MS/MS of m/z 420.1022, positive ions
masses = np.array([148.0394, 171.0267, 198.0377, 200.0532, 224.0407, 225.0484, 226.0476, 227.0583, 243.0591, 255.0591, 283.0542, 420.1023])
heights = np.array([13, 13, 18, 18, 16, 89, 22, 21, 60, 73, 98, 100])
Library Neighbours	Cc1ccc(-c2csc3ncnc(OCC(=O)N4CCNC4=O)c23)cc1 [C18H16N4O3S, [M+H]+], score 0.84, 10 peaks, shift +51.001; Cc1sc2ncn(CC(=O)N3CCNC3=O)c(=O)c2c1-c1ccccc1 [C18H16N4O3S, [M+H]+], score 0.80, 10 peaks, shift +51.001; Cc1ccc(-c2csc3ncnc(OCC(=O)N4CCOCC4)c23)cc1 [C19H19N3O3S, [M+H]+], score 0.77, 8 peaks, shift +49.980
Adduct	[M+H]+
Formula	C22H17N3O4S
Fragments	283.0542 C15H11N2O2S+, 255.0591 C14H11N2OS+, 243.0591 C13H11N2OS+, 225.0484 C13H9N2S+, 148.0394 C8H6NO2+
Rdbe	16
Smiles	Cc1sc2ncn(CC(=O)Nc3ccc4c(c3)OCO4)c(=O)c2c1-c1ccccc1
Instrument	Bruker timsTOF Pro 2
Collision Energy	stepped 20/40/60 eV
Ccs	202.3
